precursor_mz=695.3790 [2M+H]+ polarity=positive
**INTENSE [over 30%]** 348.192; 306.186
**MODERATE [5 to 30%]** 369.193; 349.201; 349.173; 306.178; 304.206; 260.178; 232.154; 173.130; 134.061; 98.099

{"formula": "C18H25N3O4", "name": "2-(N-{1-[2-(6-methylpyridin-3-yl)acetyl]azepan-4-yl}acetamido)acetic acid", "smiles": "CC(=O)N(CC(=O)O)C1CCCN(C(=O)Cc2ccc(C)nc2)CC1", "instrument": "Bruker timsTOF Pro 2", "collision_energy": "60 eV", "ccs": "251.4"}
